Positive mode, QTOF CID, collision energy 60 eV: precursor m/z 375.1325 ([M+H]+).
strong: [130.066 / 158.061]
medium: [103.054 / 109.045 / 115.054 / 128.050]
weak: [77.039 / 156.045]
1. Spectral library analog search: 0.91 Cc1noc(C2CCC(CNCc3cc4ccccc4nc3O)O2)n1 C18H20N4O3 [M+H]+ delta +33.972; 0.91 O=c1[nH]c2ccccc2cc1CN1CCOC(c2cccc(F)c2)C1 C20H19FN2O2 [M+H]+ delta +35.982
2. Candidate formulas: C20H17F3N2O2 (+2.7 ppm), C13H25F2N2O4PS (+3.1 ppm), C19H25ClF2OS (-8.1 ppm); 116 CHNOPSFCl formulas within 10 ppm
3. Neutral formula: C20H17F3N2O2
4. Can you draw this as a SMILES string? O=C(Cc1cc2ccccc2[nH]c1=O)NC(CC(F)(F)F)c1ccccc1
